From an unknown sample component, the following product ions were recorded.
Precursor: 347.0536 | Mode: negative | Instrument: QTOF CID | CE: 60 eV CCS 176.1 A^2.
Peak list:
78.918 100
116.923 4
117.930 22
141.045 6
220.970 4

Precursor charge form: [M-H]-
Theoretical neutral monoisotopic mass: 348.0586
Formula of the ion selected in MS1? C15H16BrN4O-
Product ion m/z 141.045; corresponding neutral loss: C6H11BrN2O
Which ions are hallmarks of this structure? 78.918 = bromide
Elemental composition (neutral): C15H17BrN4O
How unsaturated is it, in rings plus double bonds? 9
2D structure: CC1CNCCN1C(=O)c1[nH]nc(-c2ccccc2)c1Br
